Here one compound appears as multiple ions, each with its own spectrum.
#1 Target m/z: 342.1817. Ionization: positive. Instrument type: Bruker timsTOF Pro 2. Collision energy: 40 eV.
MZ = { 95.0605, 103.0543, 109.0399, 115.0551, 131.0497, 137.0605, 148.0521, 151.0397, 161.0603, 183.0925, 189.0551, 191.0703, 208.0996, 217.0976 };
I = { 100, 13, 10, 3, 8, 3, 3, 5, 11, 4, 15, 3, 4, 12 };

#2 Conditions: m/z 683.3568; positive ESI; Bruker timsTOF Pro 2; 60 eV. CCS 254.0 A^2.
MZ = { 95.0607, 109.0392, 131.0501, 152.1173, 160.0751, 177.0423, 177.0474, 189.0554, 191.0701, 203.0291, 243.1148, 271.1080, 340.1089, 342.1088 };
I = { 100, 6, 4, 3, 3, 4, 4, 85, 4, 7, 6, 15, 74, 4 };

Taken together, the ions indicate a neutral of 341.1744 from 342.1817 as [M+H]+, 341.1748 from 683.3568 as [2M+H]+.
1. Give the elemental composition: C19H23N3O3
2. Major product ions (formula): from the [M+H]+ precursor, 217.0976 C12H13N2O2+; 189.0551 C11H9O3+; 161.0603 C10H9O2+; 103.0543 C8H7+; 95.0605 C5H7N2+
3. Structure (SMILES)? COc1cccc2c1OCC(C(=O)N(Cc1cnn(C)c1)C(C)C)=C2
